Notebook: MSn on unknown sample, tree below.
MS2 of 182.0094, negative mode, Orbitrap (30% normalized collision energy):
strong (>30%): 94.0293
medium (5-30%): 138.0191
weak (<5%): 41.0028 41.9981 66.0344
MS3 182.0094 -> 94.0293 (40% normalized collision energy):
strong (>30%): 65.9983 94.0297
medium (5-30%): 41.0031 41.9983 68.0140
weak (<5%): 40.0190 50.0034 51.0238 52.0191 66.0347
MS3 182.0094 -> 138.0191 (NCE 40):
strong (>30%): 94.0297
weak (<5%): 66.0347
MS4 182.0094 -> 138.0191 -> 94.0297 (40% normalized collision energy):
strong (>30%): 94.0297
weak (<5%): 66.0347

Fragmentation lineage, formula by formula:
C7H4NO5- -(C2O4)-> C5H4NO-
C7H4NO5- -(CO2)-> C6H4NO3- -(CO2)-> C5H4NO-
adduct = [M-H]-
formula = C7H5NO5
class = Organoheterocyclic compounds > Pyridines and derivatives > Pyridinecarboxylic acids and derivatives
name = Chelidamic acid
smiles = O=C(O)c1cc(=O)cc(C(=O)O)[nH]1
